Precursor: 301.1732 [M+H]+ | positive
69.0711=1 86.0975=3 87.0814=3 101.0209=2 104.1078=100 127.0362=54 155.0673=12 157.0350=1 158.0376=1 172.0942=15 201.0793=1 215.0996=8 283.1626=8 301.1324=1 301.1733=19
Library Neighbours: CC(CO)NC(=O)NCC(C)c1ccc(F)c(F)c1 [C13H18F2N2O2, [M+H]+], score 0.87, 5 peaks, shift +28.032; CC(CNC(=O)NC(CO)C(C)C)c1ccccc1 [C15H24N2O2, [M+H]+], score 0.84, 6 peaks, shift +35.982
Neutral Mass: 300.1649
Formula: C15H22F2N2O2
Neutral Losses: H2O (water) to 283.1626
Groups: alcohol, urea, benzene ring, aryl fluoride
Smiles: CC(CNC(=O)NC(C)C(C)CO)c1ccc(F)c(F)c1
Instrument: Bruker timsTOF Pro 2
Collision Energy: 20/40/60 eV combined
